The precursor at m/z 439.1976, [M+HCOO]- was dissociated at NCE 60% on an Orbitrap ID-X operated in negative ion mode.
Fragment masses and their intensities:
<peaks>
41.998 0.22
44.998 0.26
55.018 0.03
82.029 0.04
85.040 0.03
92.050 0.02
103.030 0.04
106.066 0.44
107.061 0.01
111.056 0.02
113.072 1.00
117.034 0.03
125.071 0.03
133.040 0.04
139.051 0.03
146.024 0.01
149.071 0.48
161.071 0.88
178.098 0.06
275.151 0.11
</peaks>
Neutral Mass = 394.2005
Precursor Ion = C23H27N4O5-
Fragments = 161.071 C9H9N2O-, 149.071 C8H9N2O-, 113.072 C5H9N2O-
Diagnostic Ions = 41.998 = cyanate
Formula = C22H26N4O3
Rdbe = 12
Groups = amide, benzene ring, pyridine, pyrrolidine
Smiles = O=C(CCNC(=O)C1CCCN1C(=O)Cc1ccccc1)NCc1cccnc1
